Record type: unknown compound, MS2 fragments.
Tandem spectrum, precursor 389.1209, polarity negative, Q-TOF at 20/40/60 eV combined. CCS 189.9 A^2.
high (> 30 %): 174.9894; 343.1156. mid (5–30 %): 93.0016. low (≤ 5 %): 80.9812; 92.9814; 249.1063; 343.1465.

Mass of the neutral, [M+HCOO]- basis: 389.1209 - 44.9982 = 344.1227 Da
79 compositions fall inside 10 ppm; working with C15H24N2O3S2 (-0.4 ppm; RDBE 5).
Interpretation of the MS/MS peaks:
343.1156 C15H23N2O3S2-, loss of formic acid from the adduct (CH2O2)
174.9894 C6H7O2S2-, loss of C10H18N2O3
93.0016 C2H5O2S-, loss of C14H20N2O3S
80.9812 C4HS-, loss of C12H24N2O5S
Annotated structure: N-{[5-(ethanesulfonyl)thiophen-2-yl]methyl}-2-methylazepane-1-carboxamide (C15H24N2O3S2), CCS(=O)(=O)c1ccc(CNC(=O)N2CCCCCC2C)s1
